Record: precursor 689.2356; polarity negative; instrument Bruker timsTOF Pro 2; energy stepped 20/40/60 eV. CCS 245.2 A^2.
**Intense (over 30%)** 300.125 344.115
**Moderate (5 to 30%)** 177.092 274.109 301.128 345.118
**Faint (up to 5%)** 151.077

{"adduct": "[2M-H]-", "formula": "C18H19NO6", "smiles": "CC(C)(C(=O)NCc1ccc(C(=O)O)o1)c1ccc2c(c1)OCCO2"}
